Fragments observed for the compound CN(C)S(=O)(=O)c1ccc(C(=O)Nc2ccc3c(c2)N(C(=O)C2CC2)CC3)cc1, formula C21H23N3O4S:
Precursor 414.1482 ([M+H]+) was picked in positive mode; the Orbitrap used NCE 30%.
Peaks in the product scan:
INTENSE [>30%] | 69.0334,346.1220
MODERATE [5-30%] | 212.0379,237.1025,305.1290,414.1481
FAINT [<5%] | 328.1115
